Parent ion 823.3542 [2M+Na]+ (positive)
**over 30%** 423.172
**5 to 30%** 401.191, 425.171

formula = C22H28N2O3S
instrument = Bruker timsTOF Pro 2
collision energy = 20 eV
ccs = 290.0
